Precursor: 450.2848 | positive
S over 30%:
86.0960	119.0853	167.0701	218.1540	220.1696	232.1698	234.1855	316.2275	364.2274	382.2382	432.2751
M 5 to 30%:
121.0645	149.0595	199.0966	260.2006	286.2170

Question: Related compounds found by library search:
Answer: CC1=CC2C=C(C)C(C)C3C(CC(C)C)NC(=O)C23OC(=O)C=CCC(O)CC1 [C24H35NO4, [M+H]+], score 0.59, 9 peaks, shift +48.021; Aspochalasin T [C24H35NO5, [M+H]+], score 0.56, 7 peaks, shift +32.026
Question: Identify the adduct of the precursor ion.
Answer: [M+H]+
Question: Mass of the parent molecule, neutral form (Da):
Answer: 449.2777
Question: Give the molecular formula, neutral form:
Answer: C25H39NO6
Question: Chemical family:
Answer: Isoindoles and derivatives / Isoindolines
Question: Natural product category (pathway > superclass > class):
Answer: Alkaloids; Pseudoalkaloids
Question: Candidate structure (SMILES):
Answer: COC(=O)C=CC(O)C(O)CCC(C)=CC1C=C(C)C(C)C2C(CC(C)C)NC(=O)C12O
Question: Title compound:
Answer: Amiaspochalasin I
Question: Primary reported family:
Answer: Trichocomaceae
Question: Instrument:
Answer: Orbitrap ID-X
Question: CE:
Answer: NCE 30%
